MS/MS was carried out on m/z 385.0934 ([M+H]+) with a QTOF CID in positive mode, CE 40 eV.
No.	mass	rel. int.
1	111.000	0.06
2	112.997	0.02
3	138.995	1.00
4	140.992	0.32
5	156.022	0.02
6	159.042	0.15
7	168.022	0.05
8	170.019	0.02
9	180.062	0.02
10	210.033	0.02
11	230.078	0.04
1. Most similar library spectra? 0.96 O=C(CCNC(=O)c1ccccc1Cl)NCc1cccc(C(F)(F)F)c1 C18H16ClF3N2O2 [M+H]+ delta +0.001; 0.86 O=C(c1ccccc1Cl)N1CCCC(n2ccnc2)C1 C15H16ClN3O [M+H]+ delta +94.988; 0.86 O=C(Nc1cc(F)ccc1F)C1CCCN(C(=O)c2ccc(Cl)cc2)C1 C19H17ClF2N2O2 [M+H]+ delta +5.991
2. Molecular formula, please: C18H16ClF3N2O2
3. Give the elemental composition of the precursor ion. C18H17ClF3N2O2+
4. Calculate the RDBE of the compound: 10
5. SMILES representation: O=C(CCNC(=O)c1ccc(Cl)cc1)NCc1cccc(C(F)(F)F)c1
